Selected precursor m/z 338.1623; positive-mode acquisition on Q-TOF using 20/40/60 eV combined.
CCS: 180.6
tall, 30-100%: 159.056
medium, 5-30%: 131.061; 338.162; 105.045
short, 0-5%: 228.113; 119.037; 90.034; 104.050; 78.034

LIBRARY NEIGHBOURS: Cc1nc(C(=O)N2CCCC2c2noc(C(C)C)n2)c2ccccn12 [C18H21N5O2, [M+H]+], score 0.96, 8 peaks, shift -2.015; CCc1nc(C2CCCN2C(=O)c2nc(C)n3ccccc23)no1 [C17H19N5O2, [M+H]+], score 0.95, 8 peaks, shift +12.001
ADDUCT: [M+H]+
NEUTRAL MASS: 337.1539
FORMULA: C18H19N5O2
FRAGMENTS: 228.113 C13H14N3O+; 159.056 C9H7N2O+; 131.061 C8H7N2+; 105.045 C6H5N2+
SMILES: Cc1nc(C(=O)N2CCCC2c2noc(C3CC3)n2)c2ccccn12
